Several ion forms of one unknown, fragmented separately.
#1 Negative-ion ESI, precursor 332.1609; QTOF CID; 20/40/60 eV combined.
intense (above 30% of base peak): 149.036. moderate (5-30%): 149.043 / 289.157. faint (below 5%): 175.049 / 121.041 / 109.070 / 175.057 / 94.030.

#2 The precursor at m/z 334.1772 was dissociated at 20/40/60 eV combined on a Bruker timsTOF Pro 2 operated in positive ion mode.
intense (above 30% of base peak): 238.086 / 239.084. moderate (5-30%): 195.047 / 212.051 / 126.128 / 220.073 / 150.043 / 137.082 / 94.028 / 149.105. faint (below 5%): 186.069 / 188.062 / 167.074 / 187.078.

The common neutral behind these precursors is 333.1682 from 332.1609 as [M-H]-; 333.1699 from 334.1772 as [M+H]+.
- Give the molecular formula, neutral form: C17H23N3O4
- For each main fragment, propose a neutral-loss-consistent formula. from the [M+H]+ precursor, 220.073 C10H10N3O3+; 150.043 C7H6N2O2+; 126.128 C8H16N+; 94.028 C5H4NO+
- Annotated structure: CC1CCCCC1OCCNC(=O)Cn1c(=O)oc2cccnc21
